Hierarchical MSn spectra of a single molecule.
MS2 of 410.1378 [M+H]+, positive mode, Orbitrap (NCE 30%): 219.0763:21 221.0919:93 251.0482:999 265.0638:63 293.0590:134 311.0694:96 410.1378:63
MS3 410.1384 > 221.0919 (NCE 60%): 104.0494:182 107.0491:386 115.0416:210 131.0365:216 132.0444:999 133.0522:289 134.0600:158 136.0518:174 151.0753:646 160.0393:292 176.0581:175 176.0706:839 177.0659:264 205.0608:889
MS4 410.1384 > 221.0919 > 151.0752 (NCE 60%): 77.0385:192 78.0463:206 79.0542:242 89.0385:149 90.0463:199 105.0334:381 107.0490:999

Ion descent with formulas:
C18H24N3O6S+ -(C7H11NO3S)-> C11H13N2O3+
formula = C18H23N3O6S
smiles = COc1cc2[nH]c(CSCC(=O)NC(C(=O)O)C(C)C)nc(=O)c2cc1OC
